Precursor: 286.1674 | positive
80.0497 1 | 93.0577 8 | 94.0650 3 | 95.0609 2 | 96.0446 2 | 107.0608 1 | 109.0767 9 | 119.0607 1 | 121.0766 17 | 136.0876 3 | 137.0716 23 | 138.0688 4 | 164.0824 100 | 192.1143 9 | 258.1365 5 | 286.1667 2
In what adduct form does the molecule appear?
[M+H]+
Provide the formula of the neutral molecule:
C15H19N5O
For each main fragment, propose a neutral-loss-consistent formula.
258.1365 C13H16N5O+, 192.1143 C10H14N3O+, 164.0824 C8H10N3O+, 138.0688 C6H8N3O+, 137.0716 C7H9N2O+, 121.0766 C7H9N2+, 109.0767 C6H9N2+
Chemical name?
4-ethoxy-6-[4-(pyridin-4-yl)piperazin-1-yl]pyrimidine
Putative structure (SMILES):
c1nc(OCC)cc(N2CCN(c3ccncc3)CC2)n1
MS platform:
Bruker timsTOF Pro 2
Collision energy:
40 eV
